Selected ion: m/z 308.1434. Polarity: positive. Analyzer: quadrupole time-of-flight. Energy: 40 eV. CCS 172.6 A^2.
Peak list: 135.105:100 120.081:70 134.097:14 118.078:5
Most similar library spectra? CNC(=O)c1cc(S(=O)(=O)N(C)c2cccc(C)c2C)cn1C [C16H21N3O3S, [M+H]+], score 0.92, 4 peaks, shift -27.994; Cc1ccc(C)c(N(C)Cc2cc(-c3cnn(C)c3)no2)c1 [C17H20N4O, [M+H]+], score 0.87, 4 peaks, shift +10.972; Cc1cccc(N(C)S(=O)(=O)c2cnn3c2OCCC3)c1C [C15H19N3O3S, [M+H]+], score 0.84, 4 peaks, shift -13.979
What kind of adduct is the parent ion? [M+H]+
Which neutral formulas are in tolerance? C15H21N3O2S (+2.2 ppm), C10H16F3N7O (-2.3 ppm), C20H18FNO (-3.6 ppm), C16H22NO3P (+7.8 ppm); 30 CHNOPSFCl formulas within 10 ppm
Which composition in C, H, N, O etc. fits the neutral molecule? C15H21N3O2S
Write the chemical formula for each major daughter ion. 135.105 C9H13N+; 134.097 C9H12N+; 120.081 C8H10N+
What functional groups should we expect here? aniline nitrogen; sulfonamide; benzene ring; imidazole
Putative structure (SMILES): CCn1cc(S(=O)(=O)N(C)c2cc(C)ccc2C)nc1C
